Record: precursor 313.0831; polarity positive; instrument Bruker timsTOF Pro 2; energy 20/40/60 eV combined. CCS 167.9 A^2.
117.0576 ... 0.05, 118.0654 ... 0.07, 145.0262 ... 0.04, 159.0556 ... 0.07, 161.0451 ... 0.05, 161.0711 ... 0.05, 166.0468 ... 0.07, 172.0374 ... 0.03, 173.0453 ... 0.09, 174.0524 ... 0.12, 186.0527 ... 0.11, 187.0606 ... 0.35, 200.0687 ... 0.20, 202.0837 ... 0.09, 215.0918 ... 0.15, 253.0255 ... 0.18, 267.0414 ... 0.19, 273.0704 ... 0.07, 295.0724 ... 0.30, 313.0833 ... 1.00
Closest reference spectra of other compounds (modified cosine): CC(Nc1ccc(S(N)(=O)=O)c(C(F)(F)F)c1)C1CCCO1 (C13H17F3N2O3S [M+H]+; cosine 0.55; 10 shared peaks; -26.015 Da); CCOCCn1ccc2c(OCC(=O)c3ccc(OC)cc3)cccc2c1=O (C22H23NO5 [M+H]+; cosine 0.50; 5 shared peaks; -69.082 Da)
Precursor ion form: [M+H]+
How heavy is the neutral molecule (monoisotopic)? 312.0755
Candidate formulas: C11H15F3N2O3S (+0.9 ppm), C19H17ClS (+6.0 ppm), C11H13ClN6O3 (+6.6 ppm); 71 CHNOPSFCl formulas within 10 ppm
So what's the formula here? C11H15F3N2O3S
Main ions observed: 295.0724 C11H14F3N2O2S+; 267.0414 C9H10F3N2O2S+; 200.0687 C10H9F3N+
Q: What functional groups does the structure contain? alcohol, aniline nitrogen, sulfonamide, benzene ring, trifluoromethyl
Structure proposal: CCN(CCO)c1ccc(S(N)(=O)=O)c(C(F)(F)F)c1
